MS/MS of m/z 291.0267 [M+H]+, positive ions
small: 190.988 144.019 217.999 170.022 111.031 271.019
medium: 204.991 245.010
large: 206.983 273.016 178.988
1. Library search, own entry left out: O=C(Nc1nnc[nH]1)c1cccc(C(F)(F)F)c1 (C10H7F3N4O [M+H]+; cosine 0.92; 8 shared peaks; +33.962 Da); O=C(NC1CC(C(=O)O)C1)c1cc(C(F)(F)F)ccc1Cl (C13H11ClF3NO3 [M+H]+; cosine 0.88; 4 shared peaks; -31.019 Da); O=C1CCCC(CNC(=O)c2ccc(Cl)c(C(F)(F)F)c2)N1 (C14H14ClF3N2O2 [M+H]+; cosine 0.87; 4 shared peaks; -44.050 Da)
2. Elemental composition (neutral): C10H6ClF3N4O
3. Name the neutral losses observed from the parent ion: H2O (water) to 273.016
4. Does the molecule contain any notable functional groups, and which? amide, benzene ring, trifluoromethyl, aryl chloride
5. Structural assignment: n1c[nH]c(NC(=O)c2cc(Cl)cc(C(F)(F)F)c2)n1
6. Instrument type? Bruker timsTOF Pro 2
7. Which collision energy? 40 eV
